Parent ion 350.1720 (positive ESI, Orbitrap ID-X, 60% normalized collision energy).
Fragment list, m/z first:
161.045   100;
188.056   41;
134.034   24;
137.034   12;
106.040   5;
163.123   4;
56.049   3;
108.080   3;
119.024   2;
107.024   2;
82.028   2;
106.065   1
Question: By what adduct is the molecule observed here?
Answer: [M+H]+
Question: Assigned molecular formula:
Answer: C18H19N7O
Question: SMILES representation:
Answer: O=C(Nc1ccc(-n2nccn2)nc1)N1CCC(c2cccnc2)CC1
